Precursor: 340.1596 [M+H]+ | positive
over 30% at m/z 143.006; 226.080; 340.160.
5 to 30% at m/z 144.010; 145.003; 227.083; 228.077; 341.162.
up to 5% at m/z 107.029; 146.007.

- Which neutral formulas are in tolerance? C15H22FN5OS (-1.7 ppm), C17H23ClFN3O (+2.8 ppm), C10H19F6N5O (+8.7 ppm), C14H23F2NO6 (+8.8 ppm), C18H26FNS2 (+9.6 ppm); 42 CHNOPSFCl formulas within 10 ppm
- Which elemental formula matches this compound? C17H23ClFN3O
- Which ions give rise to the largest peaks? 226.080 C12H14ClFN+; 143.006 C7H5ClF+
- Substructures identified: amide, tertiary amine, benzene ring, piperidine, pyrrolidine, aryl fluoride, aryl chloride
- So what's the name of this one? 1-{1-[(4-chloro-2-fluorophenyl)methyl]piperidin-4-yl}pyrrolidine-2-carboxamide
- Which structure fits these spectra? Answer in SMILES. NC(=O)C1CCCN1C1CCN(Cc2ccc(Cl)cc2F)CC1
- MS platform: Bruker timsTOF Pro 2
- Collision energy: stepped 20/40/60 eV
- CCS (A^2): 173.6
